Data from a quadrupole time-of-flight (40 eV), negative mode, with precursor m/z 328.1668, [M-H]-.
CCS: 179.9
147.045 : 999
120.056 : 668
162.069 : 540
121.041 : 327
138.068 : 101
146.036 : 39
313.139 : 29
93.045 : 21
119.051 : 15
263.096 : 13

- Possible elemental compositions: C18H23N3O3 (+0.4 ppm), C12H24N7O2P (+3.5 ppm), C13H23F4N3O2 (+4.4 ppm), C13H29F2N3S2 (-9.2 ppm); 36 CHNOPSFCl formulas within 10 ppm
- Proposed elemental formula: C18H23N3O3
- Annotated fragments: 162.069 C8H8N3O-; 147.045 C9H7O2-; 138.068 C6H8N3O-; 121.041 C6H5N2O-; 120.056 C6H6N3-
- Annotation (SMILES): COc1cc2c(cc1OC)CCN(C(=O)CCc1c[nH]cn1)CC2
